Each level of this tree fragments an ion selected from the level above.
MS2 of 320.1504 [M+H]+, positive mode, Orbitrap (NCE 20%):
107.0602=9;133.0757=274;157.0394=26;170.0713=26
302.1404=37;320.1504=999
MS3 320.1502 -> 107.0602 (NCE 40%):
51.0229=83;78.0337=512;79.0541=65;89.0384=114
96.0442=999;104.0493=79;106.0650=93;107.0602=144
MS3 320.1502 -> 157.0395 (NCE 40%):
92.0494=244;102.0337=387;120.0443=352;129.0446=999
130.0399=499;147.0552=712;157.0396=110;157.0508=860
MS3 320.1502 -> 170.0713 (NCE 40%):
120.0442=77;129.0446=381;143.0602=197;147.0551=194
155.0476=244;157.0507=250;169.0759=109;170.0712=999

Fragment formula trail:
C18H18N5O+ -(C12H11N3O)-> C6H7N2+
C18H18N5O+ -(C9H13N3)-> C9H5N2O+
C18H18N5O+ -(C8H10N2O)-> C10H8N3+
1. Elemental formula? C18H17N5O
2. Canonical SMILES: CN(C(=O)c1ccc2nccnc2c1)C1CN(c2ccccn2)C1
